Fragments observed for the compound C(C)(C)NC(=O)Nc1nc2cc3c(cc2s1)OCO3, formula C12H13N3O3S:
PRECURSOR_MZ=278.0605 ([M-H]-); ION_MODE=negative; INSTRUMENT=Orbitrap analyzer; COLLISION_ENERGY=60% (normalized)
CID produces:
56.980:3 57.975:25 91.030:2 103.030:4 104.037:7 110.006:34 110.990:8 119.025:11 123.998:2 132.032:24 135.002:4 136.993:2 138.001:100 160.027:2 162.996:3 164.004:58 165.012:46 165.996:4 193.007:7
